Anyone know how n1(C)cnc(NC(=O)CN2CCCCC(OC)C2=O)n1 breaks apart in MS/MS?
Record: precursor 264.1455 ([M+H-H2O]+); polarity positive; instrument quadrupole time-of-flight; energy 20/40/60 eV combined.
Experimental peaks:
strong (>30%): 264.1452 [C12H18N5O2+] 128.1068 [C7H14NO+]
medium (5-30%): 98.0974 [C6H12N+] 204.1255 [C10H14N5+] 90.0434 236.1533 190.0740 [C8H8N5O+] 218.1260
weak (<5%): 107.0607 [C6H7N2+] 163.0839 96.0811 [C6H10N+] 209.0583
